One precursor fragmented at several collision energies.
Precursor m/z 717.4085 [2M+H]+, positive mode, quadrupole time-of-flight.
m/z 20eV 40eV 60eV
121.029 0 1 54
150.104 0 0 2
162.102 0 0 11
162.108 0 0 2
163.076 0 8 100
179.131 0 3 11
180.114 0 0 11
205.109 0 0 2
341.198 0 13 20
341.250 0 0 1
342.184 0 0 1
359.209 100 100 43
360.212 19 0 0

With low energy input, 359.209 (C19H27N4O3+) is the prominent product ion; with high energy input, 163.076 (C10H11O2+) is.
What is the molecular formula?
C19H26N4O3
Structure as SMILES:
CC(C)Oc1ccc(C(=O)NCC2CC(c3nncn3C)CC2O)cc1
